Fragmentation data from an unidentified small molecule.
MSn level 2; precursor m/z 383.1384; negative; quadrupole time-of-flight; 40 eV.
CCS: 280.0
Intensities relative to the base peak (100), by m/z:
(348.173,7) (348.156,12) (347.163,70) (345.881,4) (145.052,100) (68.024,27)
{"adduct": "[M+Cl]-", "formula": "C19H20N6O", "smiles": "CCCN1Cc2cccc(NC(=O)c3ccc(-n4cncn4)nc3)c2C1"}
